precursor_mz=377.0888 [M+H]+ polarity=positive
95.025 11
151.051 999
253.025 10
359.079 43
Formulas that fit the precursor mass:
C17H14F2N4O2S (+2.6 ppm), C11H23Cl2N4O4P (-5.0 ppm), C9H13ClF4N8O2 (+7.7 ppm); 164 CHNOPSFCl formulas within 10 ppm
Best-fit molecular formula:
C17H14F2N4O2S
Composition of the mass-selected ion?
C17H15F2N4O2S+
For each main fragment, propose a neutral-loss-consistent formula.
359.079 C17H13F2N4OS+, 151.051 C7H7N2O2+
Substructure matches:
amide, benzene ring, pyrazole, thiazole, aryl fluoride
Molecular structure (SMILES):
Cc1cc(-c2csc(NC(=O)c3cc4n(n3)CCCO4)n2)c(F)cc1F
Instrument:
Bruker timsTOF Pro 2
Which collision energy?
40 eV
CCS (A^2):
187.6
